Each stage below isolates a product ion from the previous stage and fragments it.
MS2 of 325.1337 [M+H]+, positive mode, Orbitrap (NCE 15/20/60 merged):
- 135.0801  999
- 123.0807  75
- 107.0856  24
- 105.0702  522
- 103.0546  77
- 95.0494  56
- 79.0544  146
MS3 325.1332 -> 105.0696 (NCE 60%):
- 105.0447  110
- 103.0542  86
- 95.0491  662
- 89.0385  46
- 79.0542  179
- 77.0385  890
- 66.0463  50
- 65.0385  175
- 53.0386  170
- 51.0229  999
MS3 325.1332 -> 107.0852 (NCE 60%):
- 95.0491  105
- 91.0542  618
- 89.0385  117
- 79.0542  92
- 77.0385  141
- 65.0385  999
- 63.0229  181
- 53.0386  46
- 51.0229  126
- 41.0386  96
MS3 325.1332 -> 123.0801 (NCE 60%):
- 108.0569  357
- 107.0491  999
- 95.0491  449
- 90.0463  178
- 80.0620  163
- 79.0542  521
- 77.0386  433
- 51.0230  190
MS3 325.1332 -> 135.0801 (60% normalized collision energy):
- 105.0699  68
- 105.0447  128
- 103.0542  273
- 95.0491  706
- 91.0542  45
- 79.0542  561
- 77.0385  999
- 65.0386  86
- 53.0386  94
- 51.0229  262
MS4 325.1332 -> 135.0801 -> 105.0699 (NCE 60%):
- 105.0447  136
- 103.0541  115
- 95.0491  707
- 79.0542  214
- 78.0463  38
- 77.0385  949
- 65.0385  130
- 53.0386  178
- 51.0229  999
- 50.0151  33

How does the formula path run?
C14H21N4O3S+ -(C6H12N4O3S)-> C8H9+
C14H21N4O3S+ -(C6H10N4O3S)-> C8H11+
C14H21N4O3S+ -(C6H10N4O2S)-> C8H11O+
C14H21N4O3S+ -(C5H10N4O2S)-> C9H11O+ -(CH2O)-> C8H9+
formula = C14H20N4O3S
smiles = COc1ccc(C)cc1Cn1nnc(C(C)(C)S(C)(=O)=O)n1
